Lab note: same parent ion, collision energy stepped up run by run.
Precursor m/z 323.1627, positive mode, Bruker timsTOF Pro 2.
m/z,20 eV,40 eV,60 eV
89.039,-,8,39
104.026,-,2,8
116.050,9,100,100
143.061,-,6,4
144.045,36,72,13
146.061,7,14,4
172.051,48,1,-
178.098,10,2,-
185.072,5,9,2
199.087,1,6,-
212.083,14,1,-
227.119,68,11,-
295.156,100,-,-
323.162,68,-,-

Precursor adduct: [M+H]+. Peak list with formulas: 212.083 C12H10N3O+, 178.098 C9H12N3O+, 172.051 C9H6N3O+, 146.061 C9H8NO+, 144.045 C9H6NO+, 116.050 C8H6N+, 89.039 C7H5+. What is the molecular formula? C17H18N6O. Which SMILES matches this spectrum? O=C(c1ccccc1-n1ccnn1)N1CCCC(n2cccn2)C1. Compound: 3-(1H-pyrazol-1-yl)-1-[2-(1H-1,2,3-triazol-1-yl)benzoyl]piperidine.
